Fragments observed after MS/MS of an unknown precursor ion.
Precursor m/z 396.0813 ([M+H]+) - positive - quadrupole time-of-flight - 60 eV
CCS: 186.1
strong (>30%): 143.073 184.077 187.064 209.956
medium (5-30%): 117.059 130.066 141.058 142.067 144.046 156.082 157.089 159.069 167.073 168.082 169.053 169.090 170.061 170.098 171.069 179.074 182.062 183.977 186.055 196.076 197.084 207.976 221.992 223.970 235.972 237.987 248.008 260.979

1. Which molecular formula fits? C18H22BrNO4
2. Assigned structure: CC(C)(CC(=O)N1CC2(CCOCC2)c2ccc(Br)cc21)C(=O)O
